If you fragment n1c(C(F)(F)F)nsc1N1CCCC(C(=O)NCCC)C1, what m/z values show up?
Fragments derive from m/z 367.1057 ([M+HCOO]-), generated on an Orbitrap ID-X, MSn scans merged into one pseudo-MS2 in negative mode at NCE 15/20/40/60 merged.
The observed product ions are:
(41.014 5%)
(44.998 100%)
(109.077 4%) <C6H9N2->
(141.049 19%)
(179.985 3%) <C4HF3N3S->
(180.993 4%)
(184.080 4%)
(194.000 2%) <C5H3F3N3S->
(226.102 25%)
(236.047 5%) <C8H9F3N3S->
(321.100 32%) <C12H16F3N4OS->
